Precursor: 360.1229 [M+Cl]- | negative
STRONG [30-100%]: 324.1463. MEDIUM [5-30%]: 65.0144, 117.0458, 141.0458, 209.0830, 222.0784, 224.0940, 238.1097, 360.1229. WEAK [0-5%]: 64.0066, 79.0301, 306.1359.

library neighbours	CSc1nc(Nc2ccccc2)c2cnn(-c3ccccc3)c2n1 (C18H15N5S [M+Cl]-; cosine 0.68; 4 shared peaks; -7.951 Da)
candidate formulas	C17H19N5O2 (-1.2 ppm), C12H19F4N5O (+2.8 ppm), C14H25F2NO3S (+3.6 ppm), C12H22F3N5S (-4.0 ppm), C14H20FN5O3 (-4.7 ppm); 15 CHNOPSFCl formulas within 5 ppm
formula	C17H19N5O2
neutral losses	ClH (hydrogen chloride) to 324.1463
groups	alcohol; benzene ring; pyrazole; pyrimidine
smiles	Cc1nc(NCC2(O)CCOC2)c2cnn(-c3ccccc3)c2n1
instrument	Orbitrap ID-X, MSn scans merged into one pseudo-MS2
collision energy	stepped or merged NCE 15/20/40/60
